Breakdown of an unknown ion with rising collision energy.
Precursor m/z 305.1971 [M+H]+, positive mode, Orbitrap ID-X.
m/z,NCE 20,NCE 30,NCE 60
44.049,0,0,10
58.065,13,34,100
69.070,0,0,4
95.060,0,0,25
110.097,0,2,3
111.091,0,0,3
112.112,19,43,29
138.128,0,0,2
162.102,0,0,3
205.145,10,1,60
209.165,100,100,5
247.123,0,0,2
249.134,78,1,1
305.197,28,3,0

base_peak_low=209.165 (C12H21N2O+); base_peak_high=58.065 (C3H8N+)
Which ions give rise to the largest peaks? 249.134 C12H17N4O2+, 209.165 C12H21N2O+, 205.145 C11H17N4+, 112.112 C7H14N+, 58.065 C3H8N+
Which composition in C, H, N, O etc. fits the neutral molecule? C16H24N4O2
Which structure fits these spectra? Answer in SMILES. CN1CC(CN2CCCC(COc3ncccn3)C2)CC1=O
